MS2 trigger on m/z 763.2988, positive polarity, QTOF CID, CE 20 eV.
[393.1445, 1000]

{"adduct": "[2M+Na]+", "formula": "C21H18N6O", "fragments": "393.1445 C21H18N6NaO+"}
